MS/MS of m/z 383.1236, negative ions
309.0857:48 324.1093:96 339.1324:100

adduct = [M-H]-
formula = C20H20N2O6
precursor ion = C20H19N2O6-
fragments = 339.1324 C19H19N2O4-, 324.1093 C18H16N2O4-, 309.0857 C17H13N2O4-
smiles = c12cc(C(=O)NC(C(=O)O)c3ccccc3)[nH]c1c(OC)c(OC)c(OC)c2
instrument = Orbitrap ID-X
collision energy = 20% (normalized)
